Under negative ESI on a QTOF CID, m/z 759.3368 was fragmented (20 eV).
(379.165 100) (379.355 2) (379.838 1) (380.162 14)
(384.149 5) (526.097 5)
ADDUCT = [2M-H]-
FORMULA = C20H23F3N2O2
